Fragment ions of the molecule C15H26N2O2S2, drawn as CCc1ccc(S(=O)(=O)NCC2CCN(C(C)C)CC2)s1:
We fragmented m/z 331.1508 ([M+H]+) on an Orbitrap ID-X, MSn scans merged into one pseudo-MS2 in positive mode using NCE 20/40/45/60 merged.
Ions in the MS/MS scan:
strong (>30%): 98.096 [C6H12N+] 140.143 [C9H18N+] 331.151 [C15H27N2O2S2+]
medium (5-30%): 41.039 [C3H5+] 96.081 [C6H10N+] 99.026 [C5H7S+] 174.988 [C6H7O2S2+]
weak (<5%): 42.034 [C2H4N+] 43.054 [C3H7+] 44.049 [C2H6N+] 56.049 [C3H6N+] 67.054 [C5H7+] 69.070 [C5H9+] 70.065 [C4H8N+] 141.138 [C8H17N2+] 177.069 [C6H13N2O2S+]
